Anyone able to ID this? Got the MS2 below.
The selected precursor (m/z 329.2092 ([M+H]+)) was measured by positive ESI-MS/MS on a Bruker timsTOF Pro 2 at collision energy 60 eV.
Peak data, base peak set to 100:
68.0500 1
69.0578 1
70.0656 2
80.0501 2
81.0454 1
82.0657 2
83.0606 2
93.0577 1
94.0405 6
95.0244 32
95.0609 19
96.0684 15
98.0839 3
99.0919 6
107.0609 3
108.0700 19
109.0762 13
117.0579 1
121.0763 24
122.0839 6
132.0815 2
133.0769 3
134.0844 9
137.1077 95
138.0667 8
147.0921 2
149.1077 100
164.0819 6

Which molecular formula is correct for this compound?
C17H24N6O
SMILES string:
Cc1nc2n(c1CN1CCN(C(=O)c3cc[nH]n3)CC1)CCCC2
